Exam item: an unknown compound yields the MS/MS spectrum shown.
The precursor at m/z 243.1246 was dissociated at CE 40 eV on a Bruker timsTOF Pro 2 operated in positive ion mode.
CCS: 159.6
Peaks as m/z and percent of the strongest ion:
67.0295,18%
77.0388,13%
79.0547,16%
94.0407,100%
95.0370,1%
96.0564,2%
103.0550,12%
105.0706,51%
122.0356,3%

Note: [M+H]+ assumed; M = 243.1246 - 1.0073 = 242.1173 Da.
Note: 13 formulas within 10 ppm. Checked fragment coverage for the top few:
C13H14N4O +2.3 ppm, 100%
C10H15FN4O2 -2.4 ppm, 100%
C11H19N2O2P -4.5 ppm, 100%
Fragment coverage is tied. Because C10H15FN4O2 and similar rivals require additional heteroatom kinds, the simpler C13H14N4O is chosen (+2.3 ppm; RDBE 9).
Proposed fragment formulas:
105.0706 C8H9+, loss of C5H6N4O
103.0550 C8H7+, loss of C5H8N4O
94.0407 C4H4N3+, loss of C9H11NO
79.0547 C6H7+, loss of C7H8N4O
77.0388 C6H5+, loss of C7H10N4O; phenyl
For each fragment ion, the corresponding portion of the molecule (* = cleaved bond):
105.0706 *CCc1ccccc1
103.0550 *CCc1ccccc1
94.0407 *c1nccnc1N
79.0547 *c1ccccc1
Compound: Nc1nccnc1C(=O)NCCc1ccccc1; Formula: C13H14N4O
